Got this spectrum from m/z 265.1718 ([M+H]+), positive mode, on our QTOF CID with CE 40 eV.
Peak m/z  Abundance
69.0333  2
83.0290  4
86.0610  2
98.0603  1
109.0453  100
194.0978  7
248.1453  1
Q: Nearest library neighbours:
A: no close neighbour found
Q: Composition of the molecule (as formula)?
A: C15H21FN2O
Q: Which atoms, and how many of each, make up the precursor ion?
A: C15H22FN2O+
Q: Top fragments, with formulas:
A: 194.0978 C11H13FNO+, 109.0453 C7H6F+
Q: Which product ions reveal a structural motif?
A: 109.0453 = fluorobenzyl
Q: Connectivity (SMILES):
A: NCCCC(=O)N(Cc1ccccc1F)C1CCC1
